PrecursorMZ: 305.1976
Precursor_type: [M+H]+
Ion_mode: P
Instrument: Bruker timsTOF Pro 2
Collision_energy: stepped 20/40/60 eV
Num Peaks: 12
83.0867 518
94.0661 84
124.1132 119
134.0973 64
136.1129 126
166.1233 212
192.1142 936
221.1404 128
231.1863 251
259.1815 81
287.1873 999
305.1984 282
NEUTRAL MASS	304.1899
PRECURSOR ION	C16H25N4O2+
FRAGMENTS	287.1873 C16H23N4O+, 221.1404 C11H17N4O+, 192.1142 C10H14N3O+, 94.0661 C6H8N+, 83.0867 C6H11+
NEUTRAL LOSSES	H2O (water) to 287.1873
FORMULA	C16H24N4O2
RDBE	7
GROUPS	amide, alcohol, pyrrolidine
SMILES	Cc1c(C(=O)N2CC(O)C3(CC3)C2)nnn1CC1CCCC1
